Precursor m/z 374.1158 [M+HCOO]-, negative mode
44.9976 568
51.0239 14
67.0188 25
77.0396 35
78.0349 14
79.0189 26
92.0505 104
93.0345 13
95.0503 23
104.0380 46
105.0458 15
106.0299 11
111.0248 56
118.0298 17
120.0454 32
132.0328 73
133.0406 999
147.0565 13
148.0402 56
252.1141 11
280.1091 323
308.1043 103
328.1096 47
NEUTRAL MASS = 329.1176
CANDIDATE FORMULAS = C17H16FN3O3 (+0.1 ppm), C10H24N3O5PS (+0.5 ppm), C12H19F4N3OS (-2.7 ppm), C11H22Cl2FN5O (-2.9 ppm), C15H21FNO4P (-4.9 ppm); 30 CHNOPSFCl formulas within 5 ppm
FORMULA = C17H16FN3O3
FRAGMENTS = 328.1096 C17H15FN3O3-; 308.1043 C17H14N3O3-; 280.1091 C16H14N3O2-; 148.0402 C8H6NO2-; 133.0406 C7H5N2O-; 132.0328 C7H4N2O-; 111.0248 C6H4FO-; 104.0380 C6H4N2-
NEUTRAL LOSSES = CH2O2 (formic acid from the adduct) to 328.1096
RDBE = 11
GROUPS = amide; benzene ring; furan; pyrazole; aryl fluoride
SMILES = O=C(COc1ccccc1F)NCCn1cc(-c2ccoc2)cn1
INSTRUMENT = Orbitrap ID-X, MSn scans merged into one pseudo-MS2
COLLISION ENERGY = NCE 15/20/40/60 merged
